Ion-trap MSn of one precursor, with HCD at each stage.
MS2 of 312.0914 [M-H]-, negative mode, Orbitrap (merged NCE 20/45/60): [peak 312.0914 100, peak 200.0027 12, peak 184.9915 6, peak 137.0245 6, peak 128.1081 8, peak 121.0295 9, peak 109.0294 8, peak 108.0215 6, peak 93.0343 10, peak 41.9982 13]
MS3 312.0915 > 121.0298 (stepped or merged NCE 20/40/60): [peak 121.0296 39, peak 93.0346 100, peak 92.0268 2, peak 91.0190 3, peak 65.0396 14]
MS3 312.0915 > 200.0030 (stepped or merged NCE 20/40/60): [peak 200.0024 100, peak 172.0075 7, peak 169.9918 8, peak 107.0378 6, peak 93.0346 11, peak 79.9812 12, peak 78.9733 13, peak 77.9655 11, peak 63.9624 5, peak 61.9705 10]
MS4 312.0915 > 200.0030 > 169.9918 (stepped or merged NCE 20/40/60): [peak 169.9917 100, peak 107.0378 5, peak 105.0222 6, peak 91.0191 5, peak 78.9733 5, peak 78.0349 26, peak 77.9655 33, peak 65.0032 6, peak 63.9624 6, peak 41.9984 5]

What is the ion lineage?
C14H18NO5S- -(C7H13NO3S)-> C7H5O2-
C14H18NO5S- -(C7H12O)-> C7H6NO4S- -(CH2O)-> C6H4NO3S-
1. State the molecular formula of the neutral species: C14H19NO5S
2. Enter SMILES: CC(C)C(C)CC(=O)NS(=O)(=O)c1ccc2c(c1)OCO2
